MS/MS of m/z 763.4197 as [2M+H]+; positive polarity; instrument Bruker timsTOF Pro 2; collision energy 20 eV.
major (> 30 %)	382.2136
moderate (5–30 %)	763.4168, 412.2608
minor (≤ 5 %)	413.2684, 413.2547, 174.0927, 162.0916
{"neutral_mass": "381.2052", "formula": "C22H27N3O3", "fragments": "382.2136 C22H28N3O3+, 174.0927 C11H12NO+", "smiles": "CC(CCc1ccc(O)cc1)NC(=O)NCc1ccc(N2CCCC2=O)cc1"}
